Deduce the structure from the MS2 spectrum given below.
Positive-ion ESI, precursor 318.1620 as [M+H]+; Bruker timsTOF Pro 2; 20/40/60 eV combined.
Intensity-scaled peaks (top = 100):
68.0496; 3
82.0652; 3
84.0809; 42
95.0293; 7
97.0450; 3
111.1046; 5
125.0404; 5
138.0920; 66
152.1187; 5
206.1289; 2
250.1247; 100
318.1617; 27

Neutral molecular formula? C17H20FN3O2
Can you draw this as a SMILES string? O=C(CCOc1cccc(F)c1)N1CCCC1Cn1cccn1
